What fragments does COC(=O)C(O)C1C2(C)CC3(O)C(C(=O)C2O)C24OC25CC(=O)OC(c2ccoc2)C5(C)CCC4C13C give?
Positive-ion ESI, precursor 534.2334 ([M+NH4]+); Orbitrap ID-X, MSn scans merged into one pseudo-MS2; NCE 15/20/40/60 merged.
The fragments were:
peak	ProductMz	abundance	assignment
1	67.0540	0.14
2	81.0333	0.11	C5H5O+
3	91.0538	0.06	C7H7+
4	93.0695	0.06	C7H9+
5	95.0126	0.07	C5H3O2+
6	95.0489	0.43	C6H7O+
7	121.0647	0.09	C8H9O+
8	125.0594	0.09	C7H9O2+
9	133.0647	0.07	C9H9O+
10	145.0648	0.07	C10H9O+
11	147.0805	0.06	C10H11O+
12	161.0596	0.07	C10H9O2+
13	251.1064	0.06	C17H15O2+
14	403.1565	0.09
15	439.1759	0.17	C25H27O7+
16	449.1604	0.11	C26H25O7+
17	453.1901	0.09	C26H29O7+
18	481.1861	0.19	C27H29O8+
19	499.1963	0.29	C27H31O9+
20	517.2072	1.00	C27H33O10+
